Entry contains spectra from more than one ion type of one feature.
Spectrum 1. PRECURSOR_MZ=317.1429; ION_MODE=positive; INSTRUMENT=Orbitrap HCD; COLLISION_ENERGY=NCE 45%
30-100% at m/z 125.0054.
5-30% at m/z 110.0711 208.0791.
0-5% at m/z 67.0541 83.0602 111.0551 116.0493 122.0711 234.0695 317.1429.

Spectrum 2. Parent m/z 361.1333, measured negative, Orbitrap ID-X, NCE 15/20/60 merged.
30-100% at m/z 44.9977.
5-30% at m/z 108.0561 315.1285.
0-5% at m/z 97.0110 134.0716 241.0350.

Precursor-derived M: 316.1356 from 317.1429 as [M+H]+; 316.1351 from 361.1333 as [M+HCOO]-.
1. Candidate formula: C16H20N4OS
2. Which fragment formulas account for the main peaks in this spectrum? from the [M+HCOO]- precursor, 108.0561 C5H6N3-
3. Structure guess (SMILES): Cc1csc(C(=O)N2CCC(Nc3cc(C)ncn3)CC2)c1
